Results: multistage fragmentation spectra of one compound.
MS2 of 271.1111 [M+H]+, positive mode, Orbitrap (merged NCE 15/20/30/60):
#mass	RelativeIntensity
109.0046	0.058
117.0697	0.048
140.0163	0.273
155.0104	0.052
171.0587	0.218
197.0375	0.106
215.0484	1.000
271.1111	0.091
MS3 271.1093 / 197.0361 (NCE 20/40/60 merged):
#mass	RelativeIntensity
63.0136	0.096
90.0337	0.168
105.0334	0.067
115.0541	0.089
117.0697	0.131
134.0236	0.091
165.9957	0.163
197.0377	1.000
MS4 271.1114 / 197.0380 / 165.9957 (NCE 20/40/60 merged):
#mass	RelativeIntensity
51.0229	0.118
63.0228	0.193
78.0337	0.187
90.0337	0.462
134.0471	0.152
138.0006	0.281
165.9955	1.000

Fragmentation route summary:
C12H19N2O3S+, minus C4H10O gives C8H9N2O2S+, minus CH5N gives C7H4NO2S+
{"formula": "C12H18N2O3S", "smiles": "CC(C)(C)OC(=O)Nc1ccc(S(C)(=N)=O)cc1"}
